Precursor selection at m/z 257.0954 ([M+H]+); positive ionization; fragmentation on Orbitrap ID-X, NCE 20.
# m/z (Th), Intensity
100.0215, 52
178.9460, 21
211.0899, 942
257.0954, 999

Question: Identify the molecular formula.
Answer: C11H16N2O3S
Question: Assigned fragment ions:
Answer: 211.0899 C10H15N2OS+, 100.0215 C4H6NS+
Question: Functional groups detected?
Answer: carboxylic acid, amide, thiazole
Question: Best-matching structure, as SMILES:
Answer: Cc1ncc(C(=O)NC(CC(C)C)C(=O)O)s1
